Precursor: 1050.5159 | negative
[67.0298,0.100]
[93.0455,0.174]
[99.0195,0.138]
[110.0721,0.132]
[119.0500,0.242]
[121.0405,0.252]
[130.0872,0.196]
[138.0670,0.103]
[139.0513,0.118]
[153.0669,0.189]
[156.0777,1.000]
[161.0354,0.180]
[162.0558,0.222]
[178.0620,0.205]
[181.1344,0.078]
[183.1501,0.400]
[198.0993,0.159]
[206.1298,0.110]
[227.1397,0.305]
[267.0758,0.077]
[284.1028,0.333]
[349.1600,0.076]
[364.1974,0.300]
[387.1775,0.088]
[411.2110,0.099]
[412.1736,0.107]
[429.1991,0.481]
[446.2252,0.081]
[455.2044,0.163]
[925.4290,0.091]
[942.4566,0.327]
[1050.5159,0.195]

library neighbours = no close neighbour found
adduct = [M-H]-
formula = C52H69N13O11
rdbe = 25
class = Carboxylic acids and derivatives / Amino acids, peptides, and analogues
smiles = CCC(C)C(NC(=O)C1CCCN1C(=O)C(Cc1cnc[nH]1)NC(=O)C(CCCCNC(=O)C(CCCN=C(N)N)NC(=O)OCc1ccccc1)NC(=O)C(Cc1ccc(O)cc1)NC(=O)c1cccnc1)C(=O)O
instrument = Orbitrap ID-X
collision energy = NCE 20/30/60 merged
